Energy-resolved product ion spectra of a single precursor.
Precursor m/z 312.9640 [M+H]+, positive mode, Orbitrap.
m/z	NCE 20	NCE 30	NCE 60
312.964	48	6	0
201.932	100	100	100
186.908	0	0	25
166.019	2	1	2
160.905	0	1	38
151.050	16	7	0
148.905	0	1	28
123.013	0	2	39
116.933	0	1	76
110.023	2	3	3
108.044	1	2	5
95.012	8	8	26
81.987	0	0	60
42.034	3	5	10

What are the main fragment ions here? 201.932 C6H5BrNS+, 186.908 C5H2BrNS+, 160.905 C4H2BrS+, 151.050 C7H7N2O2+, 123.013 C6H5NS+, 95.012 C5H3O2+, 81.987 C4H2S+. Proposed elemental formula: C11H9BrN2O2S. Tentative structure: CC(=NNC(=O)c1ccco1)c1ccc(Br)s1.
